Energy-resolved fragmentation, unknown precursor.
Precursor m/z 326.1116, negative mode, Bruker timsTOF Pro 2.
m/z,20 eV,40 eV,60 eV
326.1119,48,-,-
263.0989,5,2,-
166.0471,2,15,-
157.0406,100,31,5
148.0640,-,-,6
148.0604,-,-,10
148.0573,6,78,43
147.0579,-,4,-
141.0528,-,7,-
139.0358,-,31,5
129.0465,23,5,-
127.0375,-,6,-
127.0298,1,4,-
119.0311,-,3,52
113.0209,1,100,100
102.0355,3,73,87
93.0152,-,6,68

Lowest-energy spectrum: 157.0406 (C9H5N2O-) on top. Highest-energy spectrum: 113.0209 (C6H3F2-) on top.
Give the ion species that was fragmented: [M-H]-
Fragmentation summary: 166.0471 C9H6F2N-; 157.0406 C9H5N2O-; 148.0573 C9H7FN-; 139.0358 C8H5F2-; 113.0209 C6H3F2-
Formula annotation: C18H15F2N3O
What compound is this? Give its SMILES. N#Cc1cccc(CNC(=O)N2CCc3c(F)ccc(F)c3C2)c1
